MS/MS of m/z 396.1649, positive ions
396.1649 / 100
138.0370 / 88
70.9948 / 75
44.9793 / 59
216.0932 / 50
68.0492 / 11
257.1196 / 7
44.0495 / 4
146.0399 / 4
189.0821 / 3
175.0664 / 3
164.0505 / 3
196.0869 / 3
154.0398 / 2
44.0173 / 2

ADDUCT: [M+H]+
FORMULA: C21H22FN5S
FRAGMENTS: 257.1196 C14H14FN4+; 216.0932 C12H11FN3+; 138.0370 C7H8NS+; 68.0492 C4H6N+; 44.0495 C2H6N+
SMILES: Fc1c(-c2ccccc2)ncnc1N1CCN(Cc2csc(C3CC3)n2)CC1
INSTRUMENT: Orbitrap ID-X, MSn scans merged into one pseudo-MS2
COLLISION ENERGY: stepped or merged NCE 20/30/40/45/60
